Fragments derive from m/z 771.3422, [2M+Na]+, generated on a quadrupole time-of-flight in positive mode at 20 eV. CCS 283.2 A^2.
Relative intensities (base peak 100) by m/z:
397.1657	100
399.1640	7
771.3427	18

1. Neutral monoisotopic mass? 374.1761
2. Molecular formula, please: C21H27ClN2O2
